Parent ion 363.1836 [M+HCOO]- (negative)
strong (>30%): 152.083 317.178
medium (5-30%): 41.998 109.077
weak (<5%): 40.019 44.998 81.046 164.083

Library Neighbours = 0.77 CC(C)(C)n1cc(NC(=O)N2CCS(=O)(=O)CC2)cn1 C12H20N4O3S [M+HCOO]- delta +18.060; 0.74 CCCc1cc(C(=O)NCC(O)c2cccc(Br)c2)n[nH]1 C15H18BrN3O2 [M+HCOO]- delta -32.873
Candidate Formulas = C17H23FN4O (-0.6 ppm), C20H22N4 (+3.0 ppm), C10H20F2N10 (+4.2 ppm); 10 CHNOPSFCl formulas within 5 ppm
Formula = C17H23FN4O
Fragments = 317.178 C17H22FN4O-, 152.083 C7H10N3O-, 109.077 C6H9N2-, 41.998 CNO-
Smiles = C(=O)(NCC(c1cccc(F)c1)N(C)C)c1cc(CCC)[nH]n1
Instrument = Orbitrap ID-X, MSn scans merged into one pseudo-MS2
Collision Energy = NCE 15/20/40/60 merged
